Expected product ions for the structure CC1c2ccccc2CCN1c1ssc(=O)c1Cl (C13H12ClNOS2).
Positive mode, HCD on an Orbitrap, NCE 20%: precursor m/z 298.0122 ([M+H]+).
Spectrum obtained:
- weak, ≤ 5 %: 152.923
- medium, 5–30 %: 146.096
- strong, > 30 %: 131.085, 264.025, 298.013
